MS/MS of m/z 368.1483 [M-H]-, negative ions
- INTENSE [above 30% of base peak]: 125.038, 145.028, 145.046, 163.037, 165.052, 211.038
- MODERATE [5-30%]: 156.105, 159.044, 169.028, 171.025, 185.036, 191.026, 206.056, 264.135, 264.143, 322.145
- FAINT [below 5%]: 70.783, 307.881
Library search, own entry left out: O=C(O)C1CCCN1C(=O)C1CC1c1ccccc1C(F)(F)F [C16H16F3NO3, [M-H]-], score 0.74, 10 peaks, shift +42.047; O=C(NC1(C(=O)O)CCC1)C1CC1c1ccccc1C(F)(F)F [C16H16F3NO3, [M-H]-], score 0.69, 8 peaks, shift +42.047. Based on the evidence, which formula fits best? C19H22F3NO3. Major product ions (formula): 211.038 C11H6F3O-; 163.037 C10H5F2-; 145.028 C7H4F3-. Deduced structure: C1(CCC(=O)O)CCCN(C(=O)C2CC2c2ccc(C(F)(F)F)cc2)C1. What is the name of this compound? 3-(1-{2-[4-(trifluoromethyl)phenyl]cyclopropanecarbonyl}piperidin-3-yl)propanoic acid. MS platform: Bruker timsTOF Pro 2. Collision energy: 60 eV. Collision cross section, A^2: 196.0.
